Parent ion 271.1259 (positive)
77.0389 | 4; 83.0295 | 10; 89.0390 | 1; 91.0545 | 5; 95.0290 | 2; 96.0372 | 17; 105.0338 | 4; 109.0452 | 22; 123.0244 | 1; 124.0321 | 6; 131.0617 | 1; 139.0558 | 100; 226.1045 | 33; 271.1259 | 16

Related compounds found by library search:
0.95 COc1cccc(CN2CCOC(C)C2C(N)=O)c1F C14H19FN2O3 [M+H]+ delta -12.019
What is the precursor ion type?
[M+H]+
Candidate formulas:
C6H16F2N8S (-0.2 ppm), C13H16F2N2O2 (+2.4 ppm), C6H13F3N8O (+8.1 ppm), C15H23ClS (-8.4 ppm), C8H19FN4O3S (+9.0 ppm); 20 CHNOPSFCl formulas within 10 ppm
Provide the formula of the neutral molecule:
C13H16F2N2O2
Which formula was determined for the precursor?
C13H17F2N2O2+
Diagnostic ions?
109.0452 = fluorobenzyl; 91.0545 = benzyl/tropylium; 77.0389 = phenyl
Proposed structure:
COc1cccc(CN2CC(F)CC2C(N)=O)c1F
Give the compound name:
(2S,4R)-4-fluoro-1-[(2-fluoro-3-methoxyphenyl)methyl]pyrrolidine-2-carboxamide
Instrument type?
Bruker timsTOF Pro 2
Collision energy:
20/40/60 eV combined
Collision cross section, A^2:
156.1
